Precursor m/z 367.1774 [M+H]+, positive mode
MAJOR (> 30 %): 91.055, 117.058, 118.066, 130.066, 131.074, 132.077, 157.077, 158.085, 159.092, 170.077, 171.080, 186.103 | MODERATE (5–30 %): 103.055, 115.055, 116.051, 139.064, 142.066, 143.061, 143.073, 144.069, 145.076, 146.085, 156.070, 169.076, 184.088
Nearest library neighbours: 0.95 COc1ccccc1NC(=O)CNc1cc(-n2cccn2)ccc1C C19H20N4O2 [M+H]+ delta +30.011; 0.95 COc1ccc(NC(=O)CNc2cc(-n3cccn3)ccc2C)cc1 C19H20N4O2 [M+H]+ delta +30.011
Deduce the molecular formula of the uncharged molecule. C20H22N4O3
MS2 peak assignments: 186.103 C11H12N3+, 158.085 C10H10N2+, 157.077 C10H9N2+
In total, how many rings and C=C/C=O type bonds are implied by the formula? 12
Structure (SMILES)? n1(-c2ccc(C)c(NCC(=O)Nc3cc(OC)ccc3OC)c2)cccn1
Name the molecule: N-(2,5-dimethoxyphenyl)-2-{[2-methyl-5-(1H-pyrazol-1-yl)phenyl]amino}acetamide
Instrument: Bruker timsTOF Pro 2
Energy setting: 60 eV
CCS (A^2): 181.3
